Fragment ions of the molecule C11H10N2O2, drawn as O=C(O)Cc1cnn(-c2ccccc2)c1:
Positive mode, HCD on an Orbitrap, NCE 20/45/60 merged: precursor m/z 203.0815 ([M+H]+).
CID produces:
TALL (>30%): 203.081 [C11H11N2O2+],157.076 [C10H9N2+] | MEDIUM (5-30%): 130.065,95.049,103.054,77.038 [C6H5+],128.049 [C9H6N+],104.049,117.057,140.049 [C10H6N+] | SHORT (<5%): 54.034,142.052 [C9H6N2+]
